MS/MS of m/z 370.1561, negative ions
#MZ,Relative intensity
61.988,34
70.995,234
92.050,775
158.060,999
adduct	[M-H]-
neutral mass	371.1634
formula	C23H21N3O2
rdbe	15
smiles	CC1(CC(=O)Nc2ccccc2)Nc2ccccc2C(=O)N1c1ccccc1
instrument	Orbitrap ID-X
collision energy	60% (normalized)
